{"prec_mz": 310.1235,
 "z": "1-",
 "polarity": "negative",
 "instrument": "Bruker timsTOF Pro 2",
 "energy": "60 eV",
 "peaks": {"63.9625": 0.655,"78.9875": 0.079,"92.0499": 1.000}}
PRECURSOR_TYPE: [M-H]-
What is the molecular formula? C14H21N3O3S
Product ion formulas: 92.0499 C6H6N-; 78.9875 CH3O2S-; 63.9625 O2S-
Putative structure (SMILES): CS(=O)(=O)N1CCCCC1C(=O)NCCc1cccnc1
State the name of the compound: 1-methanesulfonyl-N-[2-(pyridin-3-yl)ethyl]piperidine-2-carboxamide
